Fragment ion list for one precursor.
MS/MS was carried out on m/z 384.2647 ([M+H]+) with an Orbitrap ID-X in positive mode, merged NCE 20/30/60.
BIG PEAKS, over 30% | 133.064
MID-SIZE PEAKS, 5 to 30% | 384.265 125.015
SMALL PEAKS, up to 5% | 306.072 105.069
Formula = C23H33N3O2
Smiles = C1CN(CC#CCOC2CCN(Cc3ccc4c(c3)CCO4)CC2)CCN1C
Name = 1-[4-({1-[(2,3-dihydro-1-benzofuran-5-yl)methyl]piperidin-4-yl}oxy)but-2-yn-1-yl]-4-methylpiperazine
